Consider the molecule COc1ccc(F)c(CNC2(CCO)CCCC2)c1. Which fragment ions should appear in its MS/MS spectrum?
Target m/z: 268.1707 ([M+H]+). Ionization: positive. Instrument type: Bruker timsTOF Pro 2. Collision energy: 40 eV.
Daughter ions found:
30-100%:
139.056 [C8H8FO+]
5-30%:
109.045 [C7H6F+], 95.086 [C7H11+], 67.055 [C5H7+]
0-5%:
96.037 [C6H5F+], 93.070 [C7H9+], 91.055 [C7H7+]
CCS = 160.9
